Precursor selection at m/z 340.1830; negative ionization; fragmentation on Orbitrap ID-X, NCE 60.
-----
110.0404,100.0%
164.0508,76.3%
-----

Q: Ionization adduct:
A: [M-H]-
Q: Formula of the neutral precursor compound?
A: C20H24FN3O
Q: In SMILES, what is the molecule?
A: C1CN(CCC(=O)Nc2ccc(F)cc2)CCN1c1ccccc1C
